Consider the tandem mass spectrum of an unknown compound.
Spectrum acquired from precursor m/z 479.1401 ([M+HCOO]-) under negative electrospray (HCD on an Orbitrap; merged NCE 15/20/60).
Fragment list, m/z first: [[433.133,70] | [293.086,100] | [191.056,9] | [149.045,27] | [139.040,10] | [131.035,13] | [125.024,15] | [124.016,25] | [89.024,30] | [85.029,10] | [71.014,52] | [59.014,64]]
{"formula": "C18H26O12", "smiles": "COc1cc(OC2OC(COC3OCC(O)C(O)C3O)C(O)C(O)C2O)ccc1O", "name": "2-(4-Hydroxy-3-methoxyphenoxy)-6-[(3,4,5-trihydroxyoxan-2-yl)oxymethyl]oxane-3,4,5-triol"}
